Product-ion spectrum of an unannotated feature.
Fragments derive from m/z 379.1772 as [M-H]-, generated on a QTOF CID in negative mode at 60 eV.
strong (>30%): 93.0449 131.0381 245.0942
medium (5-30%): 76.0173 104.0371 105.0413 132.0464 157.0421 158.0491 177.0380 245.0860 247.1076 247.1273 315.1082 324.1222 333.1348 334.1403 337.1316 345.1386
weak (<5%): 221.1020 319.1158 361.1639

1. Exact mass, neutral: 380.1848
2. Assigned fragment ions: 245.0942 C13H13N2O3-, 132.0464 C8H6NO-, 93.0449 C5H5N2-
3. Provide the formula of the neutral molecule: C21H24N4O3
4. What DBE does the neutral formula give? 12
5. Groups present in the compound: amide; aniline nitrogen; benzene ring; pyridine; morpholine
6. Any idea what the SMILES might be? Cc1ccc(C(=O)N2CCOCC2)cc1NC(=O)c1ccc(NC2CC2)nc1
